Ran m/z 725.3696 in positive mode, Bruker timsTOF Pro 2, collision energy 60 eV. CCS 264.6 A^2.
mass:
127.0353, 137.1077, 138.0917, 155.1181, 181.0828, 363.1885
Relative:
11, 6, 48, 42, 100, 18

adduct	[2M+H]+
formula	C20H24F2N2O2
smiles	O=C1CCC(NC(=O)C2(c3cc(F)cc(F)c3)CCCC2)C2(CCC2)N1
name	1-(3,5-difluorophenyl)-N-{6-oxo-5-azaspiro[3.5]nonan-9-yl}cyclopentane-1-carboxamide
